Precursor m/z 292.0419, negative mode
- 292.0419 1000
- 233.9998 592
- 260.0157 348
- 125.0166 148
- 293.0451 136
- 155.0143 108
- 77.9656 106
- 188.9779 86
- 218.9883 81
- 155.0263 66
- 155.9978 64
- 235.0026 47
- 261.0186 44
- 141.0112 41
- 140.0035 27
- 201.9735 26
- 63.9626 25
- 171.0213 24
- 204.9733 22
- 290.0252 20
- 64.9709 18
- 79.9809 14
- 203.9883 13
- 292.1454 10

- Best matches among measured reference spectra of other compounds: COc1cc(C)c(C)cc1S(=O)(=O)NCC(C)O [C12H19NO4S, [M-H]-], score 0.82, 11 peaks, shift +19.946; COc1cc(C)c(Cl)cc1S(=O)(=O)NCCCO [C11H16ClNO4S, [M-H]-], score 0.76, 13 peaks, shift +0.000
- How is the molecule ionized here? [M-H]-
- Which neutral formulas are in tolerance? C11H16ClNO4S (+1.1 ppm), C11H14Cl2FN3O (-2.1 ppm), C13H7N7S (+2.8 ppm), C6H11ClF3N5O3 (-3.7 ppm), C11H17Cl2N3S (-9.7 ppm); 56 CHNOPSFCl formulas within 10 ppm
- MolecularFormula: C11H16ClNO4S
- Label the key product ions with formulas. 260.0157 C10H11ClNO3S-; 233.9998 C8H9ClNO3S-; 125.0166 C7H6Cl-
- Anyone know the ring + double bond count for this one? 4
- Translate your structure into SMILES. COc1cc(C)c(Cl)cc1S(=O)(=O)NCC(C)O
- MS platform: Bruker timsTOF Pro 2
- Energy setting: stepped 20/40/60 eV
- Collision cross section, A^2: 163.3
